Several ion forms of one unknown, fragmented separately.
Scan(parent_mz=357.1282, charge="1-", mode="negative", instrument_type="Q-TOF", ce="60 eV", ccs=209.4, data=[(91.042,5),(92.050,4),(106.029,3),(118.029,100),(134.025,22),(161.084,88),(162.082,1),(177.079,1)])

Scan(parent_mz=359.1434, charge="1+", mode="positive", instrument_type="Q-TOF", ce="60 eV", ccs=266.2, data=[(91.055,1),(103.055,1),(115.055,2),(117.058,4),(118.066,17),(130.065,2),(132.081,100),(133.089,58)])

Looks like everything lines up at 358.1355 from 357.1282 as [M-H]-, 358.1361 from 359.1434 as [M+H]+ neutral.
{"formula": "C19H22N2O3S", "fragments": "from the [M+H]+ precursor, 133.089 C9H11N+; 132.081 C9H10N+; 118.066 C8H8N+; 117.058 C8H7N+", "name": "2-methyl-N-[4-(1,2,3,4-tetrahydroquinoline-1-sulfonyl)phenyl]propanamide", "smiles": "CC(C)C(=O)Nc1ccc(S(=O)(=O)N2CCCc3ccccc32)cc1"}
